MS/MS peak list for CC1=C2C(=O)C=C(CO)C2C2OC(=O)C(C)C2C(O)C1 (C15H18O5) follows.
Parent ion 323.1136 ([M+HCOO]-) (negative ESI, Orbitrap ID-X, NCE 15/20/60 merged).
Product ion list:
m/e       intensity
44.998    100
199.076   4
215.107   47
259.096   7
277.107   56
323.112   3
